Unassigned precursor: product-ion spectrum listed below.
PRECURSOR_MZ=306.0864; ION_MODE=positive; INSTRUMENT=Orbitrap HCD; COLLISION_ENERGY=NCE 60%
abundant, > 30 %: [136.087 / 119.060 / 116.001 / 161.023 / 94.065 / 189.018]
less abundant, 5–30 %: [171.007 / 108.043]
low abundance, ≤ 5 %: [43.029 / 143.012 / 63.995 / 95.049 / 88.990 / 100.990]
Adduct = [M+H]+
Formula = C12H12ClN7O
Smiles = NC(=NC(=O)c1nc(Cl)c(N)nc1N)Nc1ccccc1
